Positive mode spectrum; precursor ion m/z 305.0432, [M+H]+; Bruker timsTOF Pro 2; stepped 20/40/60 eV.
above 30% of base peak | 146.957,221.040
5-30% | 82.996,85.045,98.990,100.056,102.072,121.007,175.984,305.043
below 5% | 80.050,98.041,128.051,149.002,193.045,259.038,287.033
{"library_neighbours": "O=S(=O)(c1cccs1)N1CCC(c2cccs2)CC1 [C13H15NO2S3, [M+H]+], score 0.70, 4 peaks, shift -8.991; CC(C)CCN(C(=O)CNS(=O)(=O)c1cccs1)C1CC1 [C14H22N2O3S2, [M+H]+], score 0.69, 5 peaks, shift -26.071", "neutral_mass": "304.0352", "formula": "C11H13FN2O3S2", "smiles": "C1CC=C(F)CN1C(=O)CNS(=O)(=O)c1cccs1"}
